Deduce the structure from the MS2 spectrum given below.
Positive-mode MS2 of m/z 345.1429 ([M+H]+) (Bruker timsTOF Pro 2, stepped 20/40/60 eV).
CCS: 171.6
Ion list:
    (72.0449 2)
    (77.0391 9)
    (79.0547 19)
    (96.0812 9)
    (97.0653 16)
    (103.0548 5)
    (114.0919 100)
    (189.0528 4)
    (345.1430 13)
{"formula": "C16H19F3N2O3", "groups": "urea, benzene ring, trifluoromethyl", "smiles": "O=C(NCCc1ccccc1OC(F)(F)F)NC1CC2CCC1O2"}
